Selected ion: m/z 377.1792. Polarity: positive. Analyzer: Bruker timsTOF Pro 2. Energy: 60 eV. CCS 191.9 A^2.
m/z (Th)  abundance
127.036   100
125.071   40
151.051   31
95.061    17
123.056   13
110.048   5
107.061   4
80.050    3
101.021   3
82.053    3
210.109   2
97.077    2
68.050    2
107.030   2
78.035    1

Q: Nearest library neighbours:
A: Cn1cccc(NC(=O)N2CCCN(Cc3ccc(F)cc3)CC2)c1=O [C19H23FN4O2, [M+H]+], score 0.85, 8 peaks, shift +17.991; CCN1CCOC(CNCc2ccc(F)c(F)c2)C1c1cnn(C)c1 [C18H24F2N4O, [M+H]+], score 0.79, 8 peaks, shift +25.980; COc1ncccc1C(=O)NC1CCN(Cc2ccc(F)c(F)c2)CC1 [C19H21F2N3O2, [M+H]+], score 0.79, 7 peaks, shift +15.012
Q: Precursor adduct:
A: [M+H]+
Q: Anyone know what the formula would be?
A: C19H22F2N4O2
Q: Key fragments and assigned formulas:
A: 151.051 C7H7N2O2+; 127.036 C7H5F2+; 125.071 C6H9N2O+
Q: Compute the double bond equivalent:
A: 10
Q: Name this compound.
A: 1-{1-[(2,6-difluorophenyl)methyl]piperidin-3-yl}-3-(1-methyl-2-oxo-1,2-dihydropyridin-3-yl)urea
Q: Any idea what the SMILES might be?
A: Cn1cccc(NC(=O)NC2CCCN(Cc3c(F)cccc3F)C2)c1=O
